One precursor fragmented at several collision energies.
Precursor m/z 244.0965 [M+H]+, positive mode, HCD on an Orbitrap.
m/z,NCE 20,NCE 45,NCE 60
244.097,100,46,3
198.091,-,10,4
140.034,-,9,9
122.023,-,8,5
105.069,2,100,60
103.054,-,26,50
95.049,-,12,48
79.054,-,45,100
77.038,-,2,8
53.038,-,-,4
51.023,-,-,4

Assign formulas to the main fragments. 105.069 C8H9+; 103.054 C8H7+
Empirical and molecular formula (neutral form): C14H13NO3
Can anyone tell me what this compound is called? 1-(3,4-dimethylphenyl)-6-oxo-1,6-dihydropyridine-3-carboxylic acid
Connectivity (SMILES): Cc1ccc(-n2cc(C(=O)O)ccc2=O)cc1C
